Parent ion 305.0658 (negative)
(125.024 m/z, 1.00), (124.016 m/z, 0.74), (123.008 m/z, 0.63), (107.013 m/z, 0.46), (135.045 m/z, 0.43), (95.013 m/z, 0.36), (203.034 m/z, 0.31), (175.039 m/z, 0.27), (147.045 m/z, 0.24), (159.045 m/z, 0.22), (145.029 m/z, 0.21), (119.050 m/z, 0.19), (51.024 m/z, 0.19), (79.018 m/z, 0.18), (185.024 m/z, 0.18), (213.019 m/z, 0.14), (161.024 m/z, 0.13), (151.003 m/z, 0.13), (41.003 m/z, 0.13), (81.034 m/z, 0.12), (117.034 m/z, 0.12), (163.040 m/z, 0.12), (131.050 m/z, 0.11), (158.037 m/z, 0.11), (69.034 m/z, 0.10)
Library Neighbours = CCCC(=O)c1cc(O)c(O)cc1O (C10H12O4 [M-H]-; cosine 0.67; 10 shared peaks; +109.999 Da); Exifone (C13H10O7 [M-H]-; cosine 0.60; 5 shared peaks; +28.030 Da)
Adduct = [M-H]-
Candidate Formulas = C9H15N4O6P (+0.5 ppm), C10H21Cl2FN2OS (-1.6 ppm), C15H14O7 (-2.9 ppm); 32 CHNOPSFCl formulas within 5 ppm
Formula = C15H14O7
Precursor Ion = C15H13O7-
Smiles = CCOC(=O)c1ccc(CC(=O)c2ccc(O)c(O)c2O)o1
Instrument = Orbitrap ID-X
Collision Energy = 60% (normalized)
